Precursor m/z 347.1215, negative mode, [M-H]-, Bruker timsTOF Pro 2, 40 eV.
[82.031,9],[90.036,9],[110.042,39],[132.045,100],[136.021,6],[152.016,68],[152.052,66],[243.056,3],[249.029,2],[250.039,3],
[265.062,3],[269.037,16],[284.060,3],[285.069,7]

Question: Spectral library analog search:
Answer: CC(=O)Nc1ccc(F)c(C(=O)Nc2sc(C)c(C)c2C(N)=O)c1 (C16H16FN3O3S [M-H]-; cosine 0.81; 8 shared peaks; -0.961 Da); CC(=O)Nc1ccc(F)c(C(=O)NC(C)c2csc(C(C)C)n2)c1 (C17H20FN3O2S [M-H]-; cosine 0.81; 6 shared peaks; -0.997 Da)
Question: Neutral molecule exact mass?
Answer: 348.1285
Question: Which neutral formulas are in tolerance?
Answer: C12H26ClFN2O4S (+0.6 ppm), C18H18F2N2O3 (+0.7 ppm), C14H14F2N8O (+8.4 ppm); 84 CHNOPSFCl formulas within 10 ppm
Question: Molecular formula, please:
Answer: C18H18F2N2O3
Question: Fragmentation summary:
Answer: 285.069 C15H10FN2O3-; 269.037 C14H6FN2O3-; 152.016 C7H3FNO2-; 136.021 C7H3FNO-; 132.045 C8H6NO-; 110.042 C6H5FN-
Question: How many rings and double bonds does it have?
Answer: 10
Question: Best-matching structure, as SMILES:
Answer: CC(=O)Nc1ccc(F)c(C(=O)Nc2cc(F)ccc2OC(C)C)c1
